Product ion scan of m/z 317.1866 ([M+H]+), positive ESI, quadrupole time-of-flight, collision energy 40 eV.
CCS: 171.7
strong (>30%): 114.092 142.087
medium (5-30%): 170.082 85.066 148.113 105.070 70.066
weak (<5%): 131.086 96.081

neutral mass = 316.1787
precursor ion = C18H25N2O3+
fragments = 170.082 C8H12NO3+; 148.113 C10H14N+; 142.087 C7H12NO2+; 114.092 C6H12NO+; 105.070 C8H9+; 85.066 C5H9O+; 70.066 C4H8N+
formula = C18H24N2O3
rdbe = 8
groups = amide, lactam, alcohol, benzene ring
smiles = C(C(=O)N1CCCc2ccccc2C1)N1CCCCC(O)C1=O
